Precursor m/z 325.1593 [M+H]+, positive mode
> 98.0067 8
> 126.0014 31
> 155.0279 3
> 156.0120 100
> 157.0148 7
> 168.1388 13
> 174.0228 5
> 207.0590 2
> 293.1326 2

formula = C16H24N2O3S
fragments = 168.1388 C10H18NO+, 156.0120 C6H6NO2S+, 126.0014 C5H4NOS+
rdbe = 6
smiles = COCc1nc(C(=O)N2CCC(C3CCCOC3)CC2)cs1
instrument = Bruker timsTOF Pro 2
collision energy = 40 eV
ccs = 181.5
